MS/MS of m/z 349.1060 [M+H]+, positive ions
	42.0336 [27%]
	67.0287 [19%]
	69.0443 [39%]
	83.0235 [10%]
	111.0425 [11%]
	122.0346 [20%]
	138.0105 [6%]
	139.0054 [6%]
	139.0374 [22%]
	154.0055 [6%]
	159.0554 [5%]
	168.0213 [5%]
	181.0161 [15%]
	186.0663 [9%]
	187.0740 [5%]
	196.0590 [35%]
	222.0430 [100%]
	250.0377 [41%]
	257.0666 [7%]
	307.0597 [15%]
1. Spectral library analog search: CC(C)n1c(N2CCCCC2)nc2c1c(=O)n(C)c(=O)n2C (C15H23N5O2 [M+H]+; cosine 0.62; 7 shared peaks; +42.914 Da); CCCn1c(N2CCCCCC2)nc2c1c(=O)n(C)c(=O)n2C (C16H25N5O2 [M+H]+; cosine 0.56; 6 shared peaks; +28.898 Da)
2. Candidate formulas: C16H17ClN4O3 (-0.6 ppm), C12H18F2N6S2 (-4.4 ppm), C12H23F2O5PS (+4.4 ppm); 52 CHNOPSFCl formulas within 5 ppm
3. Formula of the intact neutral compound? C16H17ClN4O3
4. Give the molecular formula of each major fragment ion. 307.0597 C13H12ClN4O3+; 257.0666 C12H9N4O3+; 196.0590 C7H8N4O3+
5. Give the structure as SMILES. CC(C)n1c(Oc2ccccc2Cl)nc2c1c(=O)n(C)c(=O)n2C
6. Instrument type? Orbitrap ID-X
7. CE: NCE 60%
